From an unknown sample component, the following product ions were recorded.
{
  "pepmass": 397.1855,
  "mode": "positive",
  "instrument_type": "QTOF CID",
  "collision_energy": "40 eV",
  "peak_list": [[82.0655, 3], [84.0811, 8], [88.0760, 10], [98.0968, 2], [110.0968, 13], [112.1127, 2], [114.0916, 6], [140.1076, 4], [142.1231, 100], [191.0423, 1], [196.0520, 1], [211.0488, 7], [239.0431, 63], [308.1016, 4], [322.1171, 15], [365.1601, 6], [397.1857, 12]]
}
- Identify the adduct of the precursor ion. [M+H]+
- Which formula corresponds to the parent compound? C19H23F3N4O2
- SMILES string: COCCN1CCC(NC(=O)c2cccc(-n3nccc3C(F)(F)F)c2)CC1
